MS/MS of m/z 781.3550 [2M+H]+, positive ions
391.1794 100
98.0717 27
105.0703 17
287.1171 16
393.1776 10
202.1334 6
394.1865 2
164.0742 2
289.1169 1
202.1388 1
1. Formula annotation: C19H26N4O3S
2. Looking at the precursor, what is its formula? C38H53N8O6S2+
3. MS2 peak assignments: 287.1171 C11H19N4O3S+; 202.1334 C12H16N3+; 105.0703 C8H9+; 98.0717 C4H8N3+
4. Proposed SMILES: N(CC1CCS(=O)(=O)CC1)C(=O)Nc1nn(C(C)c2ccccc2)cc1C
5. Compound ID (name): 1-[(1,1-dioxo-1lambda6-thian-4-yl)methyl]-3-[4-methyl-1-(1-phenylethyl)-1H-pyrazol-3-yl]urea
6. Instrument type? Bruker timsTOF Pro 2
7. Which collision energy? 20/40/60 eV combined
8. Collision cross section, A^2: 266.8
